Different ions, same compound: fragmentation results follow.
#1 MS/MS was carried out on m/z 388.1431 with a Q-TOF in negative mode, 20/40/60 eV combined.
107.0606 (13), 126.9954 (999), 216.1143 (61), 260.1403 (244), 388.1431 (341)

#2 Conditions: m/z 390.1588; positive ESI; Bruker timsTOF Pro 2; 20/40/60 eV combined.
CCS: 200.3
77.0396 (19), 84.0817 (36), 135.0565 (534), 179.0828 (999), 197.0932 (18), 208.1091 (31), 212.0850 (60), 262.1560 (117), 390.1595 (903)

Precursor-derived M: 389.1504 from 388.1431 as [M-H]-, 389.1515 from 390.1588 as [M+H]+.
1. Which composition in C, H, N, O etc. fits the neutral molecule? C20H24ClN3O3
2. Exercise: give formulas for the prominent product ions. from the [M+H]+ precursor, 212.0850 C11H15ClNO+; 84.0817 C5H10N+
3. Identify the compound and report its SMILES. c1cc(Cl)ccc1OC1CCN(C(=O)c2n[nH]c3c2CC(C)OC3C)CC1
